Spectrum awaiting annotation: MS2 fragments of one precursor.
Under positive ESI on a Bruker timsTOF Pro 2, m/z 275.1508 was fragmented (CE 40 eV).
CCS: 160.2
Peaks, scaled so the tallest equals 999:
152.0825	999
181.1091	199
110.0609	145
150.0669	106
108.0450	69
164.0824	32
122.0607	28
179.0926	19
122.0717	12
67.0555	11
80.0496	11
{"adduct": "[M+H]+", "neutral_mass": "274.1430", "precursor_ion": "C14H19N4O2+", "fragments": "181.1091 C8H13N4O+, 152.0825 C7H10N3O+, 110.0609 C6H8NO+", "formula": "C14H18N4O2", "rdbe": "8", "groups": "amide; phenol; aniline nitrogen; pyrrolidine; pyrimidine", "smiles": "Nc1nc(O)cc(C2CCN(C(=O)C3CC=CC3)C2)n1"}
